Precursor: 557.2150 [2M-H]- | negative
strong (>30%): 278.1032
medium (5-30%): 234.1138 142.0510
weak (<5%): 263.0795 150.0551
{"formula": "C14H17NO5", "smiles": "COc1cccc(CNC(=O)C2CC2C(=O)O)c1OC", "instrument": "Bruker timsTOF Pro 2", "collision_energy": "stepped 20/40/60 eV", "ccs": "227.6"}
